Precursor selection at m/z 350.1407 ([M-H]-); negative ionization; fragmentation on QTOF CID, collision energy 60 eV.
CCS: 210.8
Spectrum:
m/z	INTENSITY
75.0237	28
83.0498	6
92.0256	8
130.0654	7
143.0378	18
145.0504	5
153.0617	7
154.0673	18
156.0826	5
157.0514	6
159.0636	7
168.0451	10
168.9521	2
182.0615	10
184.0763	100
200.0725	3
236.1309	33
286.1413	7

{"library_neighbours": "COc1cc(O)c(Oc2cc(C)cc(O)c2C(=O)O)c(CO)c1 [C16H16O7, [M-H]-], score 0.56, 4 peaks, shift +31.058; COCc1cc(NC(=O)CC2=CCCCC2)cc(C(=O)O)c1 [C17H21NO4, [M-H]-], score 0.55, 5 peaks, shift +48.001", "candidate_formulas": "C18H22FNO5 (-0.6 ppm), C10H24ClF2N5O4 (-1.5 ppm), C11H25ClF3N5S (+2.4 ppm), C15H23F2NO6 (-3.9 ppm), C8H21ClF3N9O (-8.5 ppm); 58 CHNOPSFCl formulas within 10 ppm", "formula": "C18H22FNO5", "fragments": "184.0763 C12H10NO-; 182.0615 C12H8NO-; 168.0451 C11H6NO-; 154.0673 C8H9FNO-; 130.0654 C9H8N-; 92.0256 C6H4O-; 83.0498 C5H7O-; 75.0237 C6H3-", "name": "3-fluoro-4-{4-[(oxolan-3-yl)methoxy]piperidine-1-carbonyl}benzoic acid", "smiles": "O1CCC(COC2CCN(C(=O)c3ccc(C(=O)O)cc3F)CC2)C1"}
